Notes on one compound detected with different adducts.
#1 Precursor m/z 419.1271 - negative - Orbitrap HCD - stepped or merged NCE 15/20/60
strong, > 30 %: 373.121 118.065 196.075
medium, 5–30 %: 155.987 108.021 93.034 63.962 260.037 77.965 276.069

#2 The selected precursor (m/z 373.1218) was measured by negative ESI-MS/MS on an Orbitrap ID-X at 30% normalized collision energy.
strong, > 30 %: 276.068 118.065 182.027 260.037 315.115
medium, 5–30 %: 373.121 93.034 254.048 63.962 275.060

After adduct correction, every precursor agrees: 374.1289 from 419.1271 as [M+HCOO]-, 374.1291 from 373.1218 as [M-H]-.
{"formula": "C19H22N2O4S", "fragments": "from the [M+HCOO]- precursor, 373.121 C19H21N2O4S-, 155.987 C6H4O3S-, 118.065 C8H8N-, 93.034 C6H5O-, 63.962 O2S-", "smiles": "CC(NS(=O)(=O)c1ccc(OCC(=O)NC2CC2)cc1)c1ccccc1"}
